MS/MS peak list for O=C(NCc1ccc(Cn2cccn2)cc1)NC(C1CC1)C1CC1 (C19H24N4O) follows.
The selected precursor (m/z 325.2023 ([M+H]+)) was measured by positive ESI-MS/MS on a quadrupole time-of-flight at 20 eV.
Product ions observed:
strong: 163.0875 [C9H11N2O+]
medium: 95.0862 [C7H11+] / 146.0608 [C9H8NO+] / 325.2020 [C19H25N4O+]
weak: 120.0816 [C8H10N+] / 197.1342
